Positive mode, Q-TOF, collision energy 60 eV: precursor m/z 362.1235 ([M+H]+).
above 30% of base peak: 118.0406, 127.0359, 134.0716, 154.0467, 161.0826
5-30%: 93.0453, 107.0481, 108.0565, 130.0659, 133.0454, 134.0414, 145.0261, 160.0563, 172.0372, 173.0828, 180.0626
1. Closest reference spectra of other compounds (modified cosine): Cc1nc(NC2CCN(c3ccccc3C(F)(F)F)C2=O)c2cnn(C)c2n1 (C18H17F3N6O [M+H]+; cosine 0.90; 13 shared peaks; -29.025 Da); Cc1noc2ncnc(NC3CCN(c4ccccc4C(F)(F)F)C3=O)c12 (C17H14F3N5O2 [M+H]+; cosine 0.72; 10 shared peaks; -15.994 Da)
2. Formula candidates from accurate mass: C11H22ClF2N5O2S (+3.2 ppm), C17H14F3N5O (+3.3 ppm), C12H20F4N3O3P (-4.5 ppm), C16H24FNO3S2 (-5.4 ppm), C14H24ClF3NO2P (-6.4 ppm); 87 CHNOPSFCl formulas within 10 ppm
3. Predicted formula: C17H14F3N5O
4. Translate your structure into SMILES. O=C1C(Nc2ncnc3[nH]ccc23)CCN1c1ccccc1C(F)(F)F
